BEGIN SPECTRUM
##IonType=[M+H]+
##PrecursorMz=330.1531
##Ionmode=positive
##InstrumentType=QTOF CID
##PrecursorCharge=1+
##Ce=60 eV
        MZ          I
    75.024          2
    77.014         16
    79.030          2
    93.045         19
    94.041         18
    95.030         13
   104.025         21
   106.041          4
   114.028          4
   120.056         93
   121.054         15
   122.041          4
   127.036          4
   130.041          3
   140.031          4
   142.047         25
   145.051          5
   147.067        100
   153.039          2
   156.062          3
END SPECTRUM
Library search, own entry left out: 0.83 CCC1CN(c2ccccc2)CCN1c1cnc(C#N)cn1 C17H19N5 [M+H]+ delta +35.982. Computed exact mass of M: 329.1452. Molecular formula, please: C17H17F2N5. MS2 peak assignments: 147.067 C7H7N4+, 142.047 C7H6F2N+, 120.056 C6H6N3+. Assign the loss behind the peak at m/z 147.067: C10H11F2N. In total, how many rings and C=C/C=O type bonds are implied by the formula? 11. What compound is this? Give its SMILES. Fc1cc(F)ccc1N1CCC(C)N(c2cnc(C#N)cn2)CC1.
